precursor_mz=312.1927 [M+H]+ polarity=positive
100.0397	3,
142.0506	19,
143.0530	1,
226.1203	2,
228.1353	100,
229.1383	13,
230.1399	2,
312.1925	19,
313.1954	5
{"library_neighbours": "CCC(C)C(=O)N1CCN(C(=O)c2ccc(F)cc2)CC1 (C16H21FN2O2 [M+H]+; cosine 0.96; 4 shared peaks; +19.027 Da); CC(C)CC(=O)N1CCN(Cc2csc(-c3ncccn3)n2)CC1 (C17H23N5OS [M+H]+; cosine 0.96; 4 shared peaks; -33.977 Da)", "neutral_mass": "311.1845", "formula": "C15H25N3O4", "precursor_ion": "C15H26N3O4+", "fragments": "228.1353 C10H18N3O3+, 142.0506 C6H8NO3+, 100.0397 C4H6NO2+", "rdbe": "5", "name": "3-{3-[4-(2,2-dimethylpropanoyl)piperazin-1-yl]-3-oxopropyl}-1,3-oxazolidin-2-one", "smiles": "CC(C)(C)C(=O)N1CCN(C(=O)CCN2CCOC2=O)CC1", "instrument": "Bruker timsTOF Pro 2", "collision_energy": "20 eV", "ccs": "168.9"}
